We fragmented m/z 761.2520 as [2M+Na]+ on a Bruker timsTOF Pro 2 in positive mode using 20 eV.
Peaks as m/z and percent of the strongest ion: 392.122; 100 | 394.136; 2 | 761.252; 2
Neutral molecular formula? C19H19N3O5
Main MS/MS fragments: 392.122 C19H19N3NaO5+
